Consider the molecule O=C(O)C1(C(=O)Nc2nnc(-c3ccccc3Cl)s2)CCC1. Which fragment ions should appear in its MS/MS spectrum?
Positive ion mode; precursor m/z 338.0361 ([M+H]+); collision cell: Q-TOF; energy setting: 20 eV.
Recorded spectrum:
intense: 237.984. moderate: 264.036 / 320.026 / 338.037. faint: 292.031 / 294.047.
